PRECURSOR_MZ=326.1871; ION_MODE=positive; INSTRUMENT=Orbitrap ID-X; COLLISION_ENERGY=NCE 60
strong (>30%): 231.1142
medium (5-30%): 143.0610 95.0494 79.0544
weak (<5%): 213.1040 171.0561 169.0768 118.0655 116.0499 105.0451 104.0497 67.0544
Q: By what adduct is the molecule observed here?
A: [M+H]+
Q: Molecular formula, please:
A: C19H23N3O2
Q: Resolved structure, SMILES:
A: CC(C)c1cc(C(=O)NC2C=CC(CO)C2)nn1-c1ccccc1
